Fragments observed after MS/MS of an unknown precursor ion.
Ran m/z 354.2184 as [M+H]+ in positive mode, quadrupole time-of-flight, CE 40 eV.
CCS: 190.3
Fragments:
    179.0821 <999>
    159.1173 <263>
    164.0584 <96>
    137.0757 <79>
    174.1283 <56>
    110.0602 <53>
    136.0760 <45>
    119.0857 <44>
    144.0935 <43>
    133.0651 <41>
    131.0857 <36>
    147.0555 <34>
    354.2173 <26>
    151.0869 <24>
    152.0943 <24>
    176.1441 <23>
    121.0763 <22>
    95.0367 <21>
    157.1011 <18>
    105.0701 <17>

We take [M+H]+, so the intact neutral weighs 354.2184 - 1.0073 = 353.2111 Da.
Candidates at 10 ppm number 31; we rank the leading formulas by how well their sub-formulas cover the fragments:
C18H28FN3O3 -1.0 ppm, 96%
C21H27N3O2 +2.3 ppm, 96%
C18H31N3O2S -7.3 ppm, 96%
C14H27N9S +0.3 ppm, 83%
C11H28FN9OS -2.9 ppm, 82%
Tie-break: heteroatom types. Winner C21H27N3O2 (+2.3 ppm, RDBE 10); runner-up C18H28FN3O3 needs more element kinds.
Explained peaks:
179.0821 C9H11N2O2+, loss of C12H17N
174.1283 C12H16N+, loss of C9H12N2O2
164.0584 C8H8N2O2+, loss of C13H20N
159.1173 C12H15+, loss of C9H13N3O2
144.0935 C11H12+, loss of C10H16N3O2
136.0760 C8H10NO+, loss of C13H18N2O
131.0857 C10H11+, loss of C11H17N3O2
119.0857 C9H11+, loss of C12H17N3O2
110.0602 C6H8NO+, loss of C15H20N2O
Fragment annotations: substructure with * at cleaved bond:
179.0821 *C(=O)NC(C)c1ccncc1OC
174.1283 *N1CCCC1c1c(C)cccc1C
159.1173 *CCCC(*)c1c(C)cccc1C
144.0935 *CCC(*)c1c(C)cccc1C
Output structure COc1cnccc1C(C)NC(=O)N1CCCC1c1c(C)cccc1C, formula C21H27N3O2.
